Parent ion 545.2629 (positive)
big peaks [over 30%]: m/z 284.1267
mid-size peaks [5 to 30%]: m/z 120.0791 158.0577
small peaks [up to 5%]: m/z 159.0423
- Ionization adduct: [2M+Na]+
- Neutral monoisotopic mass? 261.1365
- Which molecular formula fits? C15H19NO3
- Assign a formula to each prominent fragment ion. 284.1267 C15H19NNaO3+; 158.0577 C8H9NNaO+; 120.0791 C6H11NNa+
- Exam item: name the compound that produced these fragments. 1-(2-methylbenzamido)cyclohexane-1-carboxylic acid
- Annotated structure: Cc1ccccc1C(=O)NC1(C(=O)O)CCCCC1
- Which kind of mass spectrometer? Bruker timsTOF Pro 2
- Collision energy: 40 eV
- Collision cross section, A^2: 287.9
